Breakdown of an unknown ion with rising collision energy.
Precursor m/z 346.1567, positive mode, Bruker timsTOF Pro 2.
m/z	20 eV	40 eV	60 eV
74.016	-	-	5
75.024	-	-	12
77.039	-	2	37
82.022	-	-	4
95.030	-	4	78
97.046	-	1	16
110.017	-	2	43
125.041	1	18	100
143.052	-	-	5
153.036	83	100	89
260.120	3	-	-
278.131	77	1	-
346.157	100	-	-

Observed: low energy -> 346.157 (C18H21FN3O3+) base peak; high energy -> 125.041 (C7H6FO+) base peak.
State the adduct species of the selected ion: [M+H]+. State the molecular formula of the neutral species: C18H20FN3O3. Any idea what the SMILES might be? COc1cc(C(=O)N2CCCC(c3noc(C4CC4)n3)C2)ccc1F.
